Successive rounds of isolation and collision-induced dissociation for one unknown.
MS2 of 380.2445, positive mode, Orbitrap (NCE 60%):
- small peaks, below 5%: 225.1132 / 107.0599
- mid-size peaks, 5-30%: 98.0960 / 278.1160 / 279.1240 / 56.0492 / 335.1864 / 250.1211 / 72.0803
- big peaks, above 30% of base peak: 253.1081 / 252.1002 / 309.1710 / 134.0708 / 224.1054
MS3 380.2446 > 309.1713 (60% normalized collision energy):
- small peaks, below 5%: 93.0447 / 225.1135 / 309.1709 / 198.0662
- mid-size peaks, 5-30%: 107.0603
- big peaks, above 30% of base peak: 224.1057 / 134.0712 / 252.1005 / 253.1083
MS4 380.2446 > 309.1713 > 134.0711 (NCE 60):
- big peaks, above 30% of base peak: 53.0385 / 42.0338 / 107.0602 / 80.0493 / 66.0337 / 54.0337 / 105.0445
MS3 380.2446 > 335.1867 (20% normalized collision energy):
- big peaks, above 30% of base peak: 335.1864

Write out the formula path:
C22H30N5O+ -(C4H9N)-> C18H21N4O+
C22H30N5O+ -(C2H7N)-> C20H23N4O+
adduct	[M+H]+
formula	C22H29N5O
smiles	C1CN(CC)CCN1c1nccn2nc(-c3ccc(OCCCC)cc3)cc12
name	1-[2-(4-BUTOXYPHENYL)PYRAZOLO[1,5-A]PYRAZIN-4-YL]-4-ETHYLPIPERAZINE
